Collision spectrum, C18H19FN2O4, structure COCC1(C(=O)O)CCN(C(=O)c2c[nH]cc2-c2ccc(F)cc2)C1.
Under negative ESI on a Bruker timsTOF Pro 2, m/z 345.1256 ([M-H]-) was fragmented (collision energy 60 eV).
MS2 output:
strong (>30%): 160.057 158.041
medium (5-30%): 269.111 159.049 186.036 133.046 185.051 188.052
CCS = 186.3
